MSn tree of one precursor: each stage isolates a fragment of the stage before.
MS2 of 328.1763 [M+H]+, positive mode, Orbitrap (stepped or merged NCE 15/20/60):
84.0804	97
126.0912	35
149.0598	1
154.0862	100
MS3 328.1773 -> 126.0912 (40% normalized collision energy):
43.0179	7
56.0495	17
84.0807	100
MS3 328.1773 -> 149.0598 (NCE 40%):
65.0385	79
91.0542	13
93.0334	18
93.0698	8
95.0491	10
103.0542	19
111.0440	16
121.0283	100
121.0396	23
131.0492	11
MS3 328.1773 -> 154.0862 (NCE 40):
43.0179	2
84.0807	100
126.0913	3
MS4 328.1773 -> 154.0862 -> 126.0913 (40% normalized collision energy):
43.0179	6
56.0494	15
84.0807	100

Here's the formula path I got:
C17H22N5O2+ -(C10H10N4O)-> C7H12NO+
C17H22N5O2+ -(C9H10N4)-> C8H12NO2+ -(CO)-> C7H12NO+
{"formula": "C17H21N5O2", "smiles": "C1(C(=O)NCc2cccc(-n3cncn3)c2)CCCCN1C(C)=O"}
